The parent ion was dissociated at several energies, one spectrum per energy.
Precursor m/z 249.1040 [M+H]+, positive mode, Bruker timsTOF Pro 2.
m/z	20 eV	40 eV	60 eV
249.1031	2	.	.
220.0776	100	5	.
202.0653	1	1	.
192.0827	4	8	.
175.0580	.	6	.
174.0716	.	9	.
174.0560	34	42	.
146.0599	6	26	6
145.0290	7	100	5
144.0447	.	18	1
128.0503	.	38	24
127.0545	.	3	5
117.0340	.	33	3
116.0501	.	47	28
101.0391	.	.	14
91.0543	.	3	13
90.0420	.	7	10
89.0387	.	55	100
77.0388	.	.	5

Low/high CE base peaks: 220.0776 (C12H11FNO2+) / 89.0387 (C7H5+).
{"fragments": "220.0776 C12H11FNO2+, 174.0560 C10H8NO2+, 146.0599 C9H8NO+, 145.0290 C9H5O2+, 144.0447 C9H6NO+, 128.0503 C6H7FNO+, 117.0340 C8H5O+, 116.0501 C5H7FNO+", "formula": "C13H13FN2O2", "smiles": "O=C1NCC(C(=O)N2CC(F)C2)c2ccccc21"}
